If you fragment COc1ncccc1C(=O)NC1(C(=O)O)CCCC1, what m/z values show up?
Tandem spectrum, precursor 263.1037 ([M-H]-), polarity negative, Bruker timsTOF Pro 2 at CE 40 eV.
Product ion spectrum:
>30%: 158.049 78.034 187.088 | 5-30%: 188.059 132.033 108.045 133.040 169.077 145.040 110.061 106.028 217.100 | <5%: 68.015 167.063 144.082
